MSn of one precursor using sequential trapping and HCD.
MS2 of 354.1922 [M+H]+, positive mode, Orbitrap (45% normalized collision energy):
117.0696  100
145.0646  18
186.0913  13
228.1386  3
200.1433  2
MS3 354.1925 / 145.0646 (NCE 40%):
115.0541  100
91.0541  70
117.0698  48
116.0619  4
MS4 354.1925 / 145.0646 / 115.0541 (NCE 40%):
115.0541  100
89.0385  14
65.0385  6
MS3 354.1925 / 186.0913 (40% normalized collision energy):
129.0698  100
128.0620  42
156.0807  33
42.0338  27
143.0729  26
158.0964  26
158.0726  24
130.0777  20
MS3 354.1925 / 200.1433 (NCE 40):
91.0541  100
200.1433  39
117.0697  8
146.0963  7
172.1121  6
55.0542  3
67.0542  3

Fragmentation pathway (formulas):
C19H24N5O2+, minus C9H15N5O gives C10H9O+, minus CH2O gives C9H7+
C19H24N5O2+, minus C7H12N4O gives C12H12NO+
C19H24N5O2+, minus C5H6N4O2 gives C14H18N+
Question: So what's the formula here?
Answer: C19H23N5O2
Question: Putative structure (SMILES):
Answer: O=C(N)c1ncn(C2CCN(C(=O)C3(c4ccccc4)CC3)CC2)c1N
